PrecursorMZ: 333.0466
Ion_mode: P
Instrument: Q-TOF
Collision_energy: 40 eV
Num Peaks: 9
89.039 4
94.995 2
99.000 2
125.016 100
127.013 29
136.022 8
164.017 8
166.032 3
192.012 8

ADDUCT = [M+H]+
NEUTRAL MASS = 332.0386
FORMULA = C16H13ClN2O2S
GROUPS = amide, benzene ring, furan, thiazole, aryl chloride
SMILES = c1sc(C)nc1-c1cc(C(=O)NCc2ccc(Cl)cc2)co1
